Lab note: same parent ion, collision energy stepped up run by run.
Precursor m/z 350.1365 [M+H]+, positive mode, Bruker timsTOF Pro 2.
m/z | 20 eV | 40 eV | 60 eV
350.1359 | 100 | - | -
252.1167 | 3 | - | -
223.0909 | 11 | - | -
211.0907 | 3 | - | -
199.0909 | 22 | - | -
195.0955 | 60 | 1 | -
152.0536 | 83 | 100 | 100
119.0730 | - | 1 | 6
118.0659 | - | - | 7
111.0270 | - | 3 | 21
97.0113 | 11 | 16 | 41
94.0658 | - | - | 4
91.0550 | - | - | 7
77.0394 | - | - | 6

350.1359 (C17H24N3OS2+) rules the low-energy spectrum, and 152.0536 (C8H10NS+) rules the high-energy one.
- Molecular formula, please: C17H23N3OS2
- Structure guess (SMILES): c1(CN(C)CC(=O)N(C)Cc2cccs2)nc2c(s1)CCCC2
